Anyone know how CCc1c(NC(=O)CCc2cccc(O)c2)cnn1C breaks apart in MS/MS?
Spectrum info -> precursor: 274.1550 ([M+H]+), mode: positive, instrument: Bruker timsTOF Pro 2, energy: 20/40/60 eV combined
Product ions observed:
274.1557 999 C15H20N3O2+
126.1032 438 C6H12N3+
121.0654 220 C8H9O+
110.0755 33
109.0763 283 C6H9N2+
107.0500 329 C7H7O+
103.0549 89 C8H7+
95.0610 44 C5H7N2+
93.0706 42 C7H9+
91.0550 58 C7H7+
82.0659 42
77.0393 182 C6H5+
Ion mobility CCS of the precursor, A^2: 165.1
